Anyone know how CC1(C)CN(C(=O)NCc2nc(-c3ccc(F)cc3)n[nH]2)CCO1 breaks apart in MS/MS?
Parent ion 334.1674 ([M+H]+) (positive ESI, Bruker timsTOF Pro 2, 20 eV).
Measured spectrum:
[(219.068,100%) [C10H8FN4O+];(334.168,46%) [C16H21FN5O2+];(116.108,42%) [C6H14NO+];(176.063,11%) [C9H7FN3+];(142.087,9%) [C7H12NO2+];(193.089,3%) [C9H10FN4+]]
CCS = 182.7
